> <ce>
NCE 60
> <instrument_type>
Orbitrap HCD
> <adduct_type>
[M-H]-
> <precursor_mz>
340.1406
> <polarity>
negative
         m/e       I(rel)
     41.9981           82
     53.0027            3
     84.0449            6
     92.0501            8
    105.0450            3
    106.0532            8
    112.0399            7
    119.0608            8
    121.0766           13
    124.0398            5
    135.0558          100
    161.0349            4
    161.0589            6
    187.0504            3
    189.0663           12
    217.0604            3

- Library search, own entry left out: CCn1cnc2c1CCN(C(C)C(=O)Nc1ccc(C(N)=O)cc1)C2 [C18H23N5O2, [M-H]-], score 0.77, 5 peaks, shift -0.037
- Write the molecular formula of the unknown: C17H19N5O3
- Which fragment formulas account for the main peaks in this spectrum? 135.0558 C7H7N2O-, 121.0766 C7H9N2-, 41.9981 CNO-
- Structure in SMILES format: CN1C(=O)CC(C(=O)Nc2cccc(C(N)=O)c2)C1c1ccnn1C
